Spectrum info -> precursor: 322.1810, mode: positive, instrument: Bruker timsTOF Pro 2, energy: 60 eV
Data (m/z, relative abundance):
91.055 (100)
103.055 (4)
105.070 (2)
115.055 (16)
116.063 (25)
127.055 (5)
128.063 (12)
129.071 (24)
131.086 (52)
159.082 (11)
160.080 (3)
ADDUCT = [M+H]+
NEUTRAL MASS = 321.1729
DIAGNOSTIC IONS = 91.055 = benzyl/tropylium
FORMULA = C21H23NO2
NAME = [3-phenyl-1-(5,6,7,8-tetrahydronaphthalene-1-carbonyl)azetidin-3-yl]methanol
SMILES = O=C(c1cccc2c1CCCC2)N1CC(CO)(c2ccccc2)C1
